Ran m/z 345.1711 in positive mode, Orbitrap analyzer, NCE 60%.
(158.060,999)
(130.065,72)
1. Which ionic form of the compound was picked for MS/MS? [M+H]+
2. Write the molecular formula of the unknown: C21H20N4O
3. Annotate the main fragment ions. 158.060 C10H8NO+; 130.065 C9H8N+
4. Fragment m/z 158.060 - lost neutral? C11H13N3
5. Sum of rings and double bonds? 14
6. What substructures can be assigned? amide; benzene ring; indole; pyrrolidine; imidazole
7. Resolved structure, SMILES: Cn1cc(C(=O)N2CCCC2c2nc3ccccc3[nH]2)c2ccccc21
